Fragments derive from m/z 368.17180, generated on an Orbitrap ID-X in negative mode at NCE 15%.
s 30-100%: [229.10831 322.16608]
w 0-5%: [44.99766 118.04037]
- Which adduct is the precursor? [M+HCOO]-
- Molecular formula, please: C18H21N5O
- Exercise: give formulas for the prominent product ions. 322.16608 C18H20N5O-, 229.10831 C12H13N4O-
- SMILES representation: CC(C)CC(NC(=O)Nc1ccccc1)c1nnc2ccccn12
